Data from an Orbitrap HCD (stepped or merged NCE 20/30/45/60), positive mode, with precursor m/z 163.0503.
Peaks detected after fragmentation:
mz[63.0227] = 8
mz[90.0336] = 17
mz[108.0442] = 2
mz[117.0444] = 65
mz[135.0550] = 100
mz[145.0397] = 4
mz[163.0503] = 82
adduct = [M+H]+
neutral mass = 162.0429
precursor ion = C8H7N2O2+
fragments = 145.0397 C8H5N2O+, 135.0550 C7H7N2O+, 117.0444 C7H5N2+
neutral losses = H2O (water) to 145.0397, CO (carbon monoxide) to 135.0550, CH2O2 (formic acid (or H2O + CO)) to 117.0444
formula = C8H6N2O2
rdbe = 7
groups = carboxylic acid; pyridine
smiles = O=C(O)c1ccc2[nH]ccc2n1
